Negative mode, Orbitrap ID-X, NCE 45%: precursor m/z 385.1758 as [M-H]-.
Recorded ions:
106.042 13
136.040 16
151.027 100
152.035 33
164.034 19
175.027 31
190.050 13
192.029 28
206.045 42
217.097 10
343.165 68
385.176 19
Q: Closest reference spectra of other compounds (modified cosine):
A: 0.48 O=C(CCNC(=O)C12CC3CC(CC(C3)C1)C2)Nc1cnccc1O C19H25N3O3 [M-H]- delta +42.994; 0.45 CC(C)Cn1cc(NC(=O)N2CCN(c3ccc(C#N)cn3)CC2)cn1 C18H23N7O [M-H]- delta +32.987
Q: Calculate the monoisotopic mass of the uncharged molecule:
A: 386.1842
Q: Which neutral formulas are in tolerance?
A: C14H29ClF2N6S (-0.1 ppm), C21H26N2O5 (-2.8 ppm), C25H26N2S (+3.6 ppm), C15H24F2N8S (+4.7 ppm); 42 CHNOPSFCl formulas within 5 ppm
Q: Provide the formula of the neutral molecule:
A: C21H26N2O5
Q: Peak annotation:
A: 343.165 C19H23N2O4-; 206.045 C10H8NO4-; 175.027 C9H5NO3-; 152.035 C7H6NO3-; 151.027 C7H5NO3-
Q: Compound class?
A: Organoheterocyclic compounds > Benzoxazines > Benzoxazinones
Q: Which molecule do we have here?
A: Olodaterol
Q: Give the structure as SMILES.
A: COc1ccc(CC(C)(C)NCC(O)c2cc(O)cc3c2OCC(=O)N3)cc1
